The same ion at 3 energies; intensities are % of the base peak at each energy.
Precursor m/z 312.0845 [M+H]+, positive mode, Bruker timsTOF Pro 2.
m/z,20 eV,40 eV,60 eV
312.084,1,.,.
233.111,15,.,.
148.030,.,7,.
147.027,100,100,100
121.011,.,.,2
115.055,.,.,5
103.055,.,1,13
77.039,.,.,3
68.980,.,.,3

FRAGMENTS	233.111 C13H17N2S+, 147.027 C9H7S+
FORMULA	C13H17N3O2S2
SMILES	c1c(CN2CCN(S(N)(=O)=O)CC2)sc2ccccc12
NAME	4-[(1-benzothiophen-2-yl)methyl]piperazine-1-sulfonamide
